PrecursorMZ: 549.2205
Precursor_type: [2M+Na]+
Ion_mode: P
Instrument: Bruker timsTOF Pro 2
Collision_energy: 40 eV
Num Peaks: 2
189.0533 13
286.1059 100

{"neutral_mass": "263.1158", "formula": "C14H17NO4", "fragments": "286.1059 C14H17NNaO4+", "smiles": "COc1ccccc1CC(=O)N1CCCC1C(=O)O", "name": "1-[2-(2-methoxyphenyl)acetyl]pyrrolidine-2-carboxylic acid"}
